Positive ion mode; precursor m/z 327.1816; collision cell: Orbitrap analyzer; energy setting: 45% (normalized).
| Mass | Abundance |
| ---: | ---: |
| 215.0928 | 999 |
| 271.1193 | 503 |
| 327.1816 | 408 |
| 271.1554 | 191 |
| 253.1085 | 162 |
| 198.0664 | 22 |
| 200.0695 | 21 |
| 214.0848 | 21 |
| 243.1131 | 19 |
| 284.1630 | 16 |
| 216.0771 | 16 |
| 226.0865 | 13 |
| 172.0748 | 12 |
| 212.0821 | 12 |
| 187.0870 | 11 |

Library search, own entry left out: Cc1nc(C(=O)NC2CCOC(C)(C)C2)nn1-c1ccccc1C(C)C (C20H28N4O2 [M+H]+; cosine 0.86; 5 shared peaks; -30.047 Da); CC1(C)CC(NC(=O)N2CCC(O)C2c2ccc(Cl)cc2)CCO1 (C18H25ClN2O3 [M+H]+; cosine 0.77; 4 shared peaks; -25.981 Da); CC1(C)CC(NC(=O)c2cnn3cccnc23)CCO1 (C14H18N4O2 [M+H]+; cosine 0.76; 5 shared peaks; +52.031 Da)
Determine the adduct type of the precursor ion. [M+H]+
Assigned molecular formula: C18H22N4O2
What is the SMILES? CCC(=O)Nc1nn(CC(C)C)c2nc3ccc(OC)cc3cc12
What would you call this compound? N-(1-isobutyl-6-methoxy-1H-pyrazolo[3,4-b]quinolin-3-yl)propanamide
